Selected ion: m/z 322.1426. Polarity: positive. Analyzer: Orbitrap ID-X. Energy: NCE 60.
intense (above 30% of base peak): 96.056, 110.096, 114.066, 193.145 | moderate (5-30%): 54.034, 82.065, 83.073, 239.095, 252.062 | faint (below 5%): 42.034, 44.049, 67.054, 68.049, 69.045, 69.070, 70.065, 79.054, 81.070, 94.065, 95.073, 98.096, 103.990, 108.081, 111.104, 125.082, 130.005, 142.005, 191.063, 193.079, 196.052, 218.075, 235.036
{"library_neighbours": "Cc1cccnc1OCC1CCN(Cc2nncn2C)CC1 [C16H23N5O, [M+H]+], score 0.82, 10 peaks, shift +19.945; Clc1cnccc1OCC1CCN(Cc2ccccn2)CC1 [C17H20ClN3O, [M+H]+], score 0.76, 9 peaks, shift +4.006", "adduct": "[M+H]+", "candidate_formulas": "C15H20ClN5O (-1.0 ppm), C9H21F2N3O7 (+1.8 ppm), C10H17F2N7O3 (-2.4 ppm), C11H21FN5O3P (-4.0 ppm); 21 CHNOPSFCl formulas within 5 ppm", "formula": "C15H20ClN5O", "precursor_ion": "C15H21ClN5O+", "fragments": "193.145 C10H17N4+, 110.096 C7H12N+, 96.056 C4H6N3+", "smiles": "Cn1ncnc1CN1CCC(COc2ccncc2Cl)CC1"}
